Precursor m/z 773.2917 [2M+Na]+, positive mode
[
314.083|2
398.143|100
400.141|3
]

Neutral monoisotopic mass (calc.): 375.1504. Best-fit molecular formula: C20H25NO4S. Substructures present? alcohol, methoxy, sulfonamide, benzene ring. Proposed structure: COc1ccc(S(=O)(=O)N(Cc2ccccc2)C(CO)C2CC2)c(C)c1. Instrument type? Bruker timsTOF Pro 2. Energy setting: 20/40/60 eV combined. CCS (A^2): 274.9.
